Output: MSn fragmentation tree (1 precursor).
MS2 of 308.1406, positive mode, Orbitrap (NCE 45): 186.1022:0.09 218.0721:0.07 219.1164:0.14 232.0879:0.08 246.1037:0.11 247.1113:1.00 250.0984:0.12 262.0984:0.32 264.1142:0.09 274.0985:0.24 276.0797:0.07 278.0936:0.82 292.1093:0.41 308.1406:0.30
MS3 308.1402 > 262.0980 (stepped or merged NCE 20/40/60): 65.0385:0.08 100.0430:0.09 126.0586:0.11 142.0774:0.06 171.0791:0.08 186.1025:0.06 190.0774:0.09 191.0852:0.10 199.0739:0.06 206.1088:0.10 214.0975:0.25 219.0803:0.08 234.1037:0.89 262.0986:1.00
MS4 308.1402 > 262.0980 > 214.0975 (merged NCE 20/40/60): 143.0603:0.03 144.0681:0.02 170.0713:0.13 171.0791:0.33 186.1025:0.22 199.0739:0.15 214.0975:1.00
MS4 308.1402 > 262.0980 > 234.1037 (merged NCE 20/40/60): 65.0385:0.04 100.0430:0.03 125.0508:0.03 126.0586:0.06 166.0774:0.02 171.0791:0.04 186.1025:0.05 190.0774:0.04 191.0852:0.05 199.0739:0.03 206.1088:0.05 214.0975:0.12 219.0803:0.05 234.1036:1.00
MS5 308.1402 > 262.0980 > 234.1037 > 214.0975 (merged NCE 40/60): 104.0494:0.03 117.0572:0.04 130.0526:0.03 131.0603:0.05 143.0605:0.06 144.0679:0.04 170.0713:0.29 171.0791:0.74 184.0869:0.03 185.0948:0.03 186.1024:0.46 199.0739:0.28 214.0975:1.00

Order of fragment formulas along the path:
C15H19FN3O3+ -(C2H6O)-> C13H13FN3O2+ -(CHFO)-> C12H12N3O+
C15H19FN3O3+ -(C2H6O)-> C13H13FN3O2+ -(CO)-> C12H13FN3O+ -(FH)-> C12H12N3O+
Q: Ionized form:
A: [M+H]+
Q: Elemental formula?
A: C15H18FN3O3
Q: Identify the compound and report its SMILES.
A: CCc1ncnc(Nc2cc(OC)c(OC)c(OC)c2)c1F
